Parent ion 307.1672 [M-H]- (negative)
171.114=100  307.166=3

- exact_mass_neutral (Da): 308.1736
- what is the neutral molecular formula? C16H24N2O4
- IHD? 6
- Give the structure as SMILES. COCC1(CNC(=O)NCc2ccc(O)c(OC)c2)CCC1
- Instrument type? Bruker timsTOF Pro 2
- Energy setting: 20/40/60 eV combined
